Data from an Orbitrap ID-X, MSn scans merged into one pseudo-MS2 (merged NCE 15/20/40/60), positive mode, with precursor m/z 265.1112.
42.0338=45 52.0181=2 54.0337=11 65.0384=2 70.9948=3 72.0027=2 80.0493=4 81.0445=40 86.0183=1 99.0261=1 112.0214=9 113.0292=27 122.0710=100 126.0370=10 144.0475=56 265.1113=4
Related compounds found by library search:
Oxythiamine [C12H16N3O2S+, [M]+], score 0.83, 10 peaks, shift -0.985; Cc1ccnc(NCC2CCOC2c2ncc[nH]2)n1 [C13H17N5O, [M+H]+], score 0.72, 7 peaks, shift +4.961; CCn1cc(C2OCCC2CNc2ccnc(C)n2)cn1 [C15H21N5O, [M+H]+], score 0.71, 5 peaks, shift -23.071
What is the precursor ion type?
[M]+
Give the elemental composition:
C12H17N4OS+
Which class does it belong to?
Organoheterocyclic compounds > Diazines > Pyrimidines and pyrimidine derivatives
Compound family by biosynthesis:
Alkaloids / Nicotinic acid alkaloids
Proposed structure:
Nc1nc(C)ncc1C[n+]1csc(CCO)c1C
Name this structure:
thiamine
Occurrence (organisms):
Escherichia coli, Homo sapiens, Trigonella foenum-graecum and others
